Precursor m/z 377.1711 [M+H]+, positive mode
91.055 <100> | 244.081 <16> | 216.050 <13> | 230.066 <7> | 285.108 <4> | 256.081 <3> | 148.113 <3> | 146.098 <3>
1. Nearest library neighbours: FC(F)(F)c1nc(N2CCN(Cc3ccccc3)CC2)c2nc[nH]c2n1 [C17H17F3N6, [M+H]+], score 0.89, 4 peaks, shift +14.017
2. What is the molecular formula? C18H19F3N6
3. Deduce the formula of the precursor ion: C18H20F3N6+
4. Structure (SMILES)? FC(F)(F)c1nc(N2CCCN(Cc3ccccc3)CC2)c2nc[nH]c2n1
5. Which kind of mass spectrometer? Bruker timsTOF Pro 2
6. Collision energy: 40 eV
7. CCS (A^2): 178.0
